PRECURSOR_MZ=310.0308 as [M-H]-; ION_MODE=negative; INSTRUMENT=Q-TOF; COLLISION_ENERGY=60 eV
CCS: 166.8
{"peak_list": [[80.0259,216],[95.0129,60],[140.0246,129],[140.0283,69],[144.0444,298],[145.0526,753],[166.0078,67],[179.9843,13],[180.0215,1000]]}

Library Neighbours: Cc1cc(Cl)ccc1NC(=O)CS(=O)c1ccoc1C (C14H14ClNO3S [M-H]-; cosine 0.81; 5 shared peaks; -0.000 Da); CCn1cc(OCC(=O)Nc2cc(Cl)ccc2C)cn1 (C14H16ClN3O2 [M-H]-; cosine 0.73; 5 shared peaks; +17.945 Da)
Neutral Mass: 311.0383
Formula: C14H14ClNO3S
Rdbe: 8
Groups: amide; benzene ring; furan; aryl chloride
Smiles: c1(C)ccc(Cl)cc1NC(=O)CS(=O)c1ccoc1C
